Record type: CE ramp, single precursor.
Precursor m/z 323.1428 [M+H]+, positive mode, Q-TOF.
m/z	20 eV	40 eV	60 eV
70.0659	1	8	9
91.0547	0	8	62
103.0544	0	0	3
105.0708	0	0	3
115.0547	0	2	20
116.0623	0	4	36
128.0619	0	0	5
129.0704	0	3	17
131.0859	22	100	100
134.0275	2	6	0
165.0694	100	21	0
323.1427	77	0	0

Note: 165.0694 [C5H13N2O2S+] is the top peak at low CE, replaced by 131.0859 [C10H11+] once the energy is high.
{"formula": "C16H22N2O3S", "smiles": "CNS(=O)(=O)C1CCN(C(=O)Cc2ccc3c(c2)CCC3)C1", "name": "1-[2-(2,3-dihydro-1H-inden-5-yl)acetyl]-N-methylpyrrolidine-3-sulfonamide"}
